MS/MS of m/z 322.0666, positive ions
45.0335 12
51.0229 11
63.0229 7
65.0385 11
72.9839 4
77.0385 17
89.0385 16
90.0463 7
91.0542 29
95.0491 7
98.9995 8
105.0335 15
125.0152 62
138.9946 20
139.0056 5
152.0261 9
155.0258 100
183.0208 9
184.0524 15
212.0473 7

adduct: [M+H]+
formula: C16H16ClNO2S
fragments: 155.0258 C8H8ClO+; 138.9946 C7H4ClO+; 125.0152 C7H6Cl+; 91.0542 C7H7+; 77.0385 C6H5+
class: Organic acids and derivatives > Carboxylic acids and derivatives > Amino acids, peptides, and analogues
smiles: COC(=O)C(c1ccccc1Cl)N1CCc2ccsc2C1
instrument: Orbitrap ID-X, MSn scans merged into one pseudo-MS2
collision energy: stepped or merged NCE 20/30/40/60
